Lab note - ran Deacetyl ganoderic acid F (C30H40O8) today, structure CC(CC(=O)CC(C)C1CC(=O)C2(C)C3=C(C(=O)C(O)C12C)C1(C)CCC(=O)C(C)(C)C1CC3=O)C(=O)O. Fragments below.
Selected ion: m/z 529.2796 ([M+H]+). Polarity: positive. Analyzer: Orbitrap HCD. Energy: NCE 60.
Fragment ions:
"225.0910","999" <C15H13O2+>
"293.1538","761" <C20H21O2+>
"69.0332","713" <C4H5O+>
"121.1009","541" <C9H13+>
"201.0909","484" <C13H13O2+>
"109.1009","466" <C8H13+>
"363.1960","463" <C24H27O3+>
"197.0957","449" <C14H13O+>
"227.1064","424" <C15H15O2+>
"321.1854","423" <C22H25O2+>
"93.0695","369" <C7H9+>
"251.1432","364" <C18H19O+>
"275.1436","351" <C20H19O+>
"123.0801","340" <C8H11O+>
"229.0860","317" <C14H13O3+>
"215.1067","313" <C14H15O2+>
"87.0437","299" <C4H7O2+>
"241.1222","298" <C16H17O2+>
"261.1276","297" <C19H17O+>
"119.0853","284" <C9H11+>
